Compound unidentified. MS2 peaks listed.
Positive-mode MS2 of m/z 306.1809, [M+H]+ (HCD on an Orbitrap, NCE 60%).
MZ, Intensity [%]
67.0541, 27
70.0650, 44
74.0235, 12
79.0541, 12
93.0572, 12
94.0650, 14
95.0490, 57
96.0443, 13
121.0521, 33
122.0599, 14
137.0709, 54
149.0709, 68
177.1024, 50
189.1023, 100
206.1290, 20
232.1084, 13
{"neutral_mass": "305.1739", "fragments": "189.1023 C11H13N2O+, 149.0709 C8H9N2O+, 137.0709 C7H9N2O+", "formula": "C16H23N3O3", "smiles": "CC(C)(C)OC(=O)N1CC(Cn2nc(C3CC3)ccc2=O)C1"}
